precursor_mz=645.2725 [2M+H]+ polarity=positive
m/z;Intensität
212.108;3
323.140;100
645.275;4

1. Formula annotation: C19H18N2O3
2. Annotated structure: O=C1CCC(C(=O)Nc2cccc(-c3ccc4c(c3)CCO4)c2)N1
3. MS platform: Bruker timsTOF Pro 2
4. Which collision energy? 20 eV
5. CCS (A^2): 247.9
